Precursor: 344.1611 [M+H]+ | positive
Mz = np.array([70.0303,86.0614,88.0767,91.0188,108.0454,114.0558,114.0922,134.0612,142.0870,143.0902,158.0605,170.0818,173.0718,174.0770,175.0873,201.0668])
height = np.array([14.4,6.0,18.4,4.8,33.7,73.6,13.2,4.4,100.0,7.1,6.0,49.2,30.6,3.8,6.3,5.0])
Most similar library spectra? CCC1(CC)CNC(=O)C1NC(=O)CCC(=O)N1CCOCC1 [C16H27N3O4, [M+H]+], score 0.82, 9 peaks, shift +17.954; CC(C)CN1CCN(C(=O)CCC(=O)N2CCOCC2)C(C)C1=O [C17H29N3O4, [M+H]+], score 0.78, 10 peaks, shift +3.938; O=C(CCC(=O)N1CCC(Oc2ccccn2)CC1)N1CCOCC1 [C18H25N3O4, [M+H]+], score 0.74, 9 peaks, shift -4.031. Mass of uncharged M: 343.1532. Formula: C18H21N3O4. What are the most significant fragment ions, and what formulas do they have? 173.0718 C10H9N2O+; 170.0818 C8H12NO3+; 142.0870 C7H12NO2+; 114.0922 C6H12NO+; 114.0558 C5H8NO2+; 108.0454 C6H6NO+; 88.0767 C4H10NO+; 70.0303 C3H4NO+. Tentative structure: c1(C2CC2)nc2cc(NC(=O)CCC(=O)N3CCOCC3)ccc2o1. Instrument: Bruker timsTOF Pro 2. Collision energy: 60 eV. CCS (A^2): 191.9.
